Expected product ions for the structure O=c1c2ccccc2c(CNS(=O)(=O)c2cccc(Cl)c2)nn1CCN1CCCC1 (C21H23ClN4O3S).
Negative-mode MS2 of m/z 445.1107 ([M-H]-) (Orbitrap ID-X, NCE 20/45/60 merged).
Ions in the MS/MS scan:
**W [up to 5%]** 146.0247 / 64.9701 [HO2S-]
**M [5 to 30%]** 242.1299 [C14H16N3O-] / 174.9626 [C6H4ClO2S-]
**S [over 30%]** 445.1106 [C21H22ClN4O3S-] / 102.0348
